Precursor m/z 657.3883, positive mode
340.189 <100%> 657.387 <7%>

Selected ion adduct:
[2M+Na]+
Formula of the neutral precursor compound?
C19H27NO3
Composition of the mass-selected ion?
C38H54N2NaO6+
Which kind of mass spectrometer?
Bruker timsTOF Pro 2
Collision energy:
20 eV
Collision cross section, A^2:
246.4
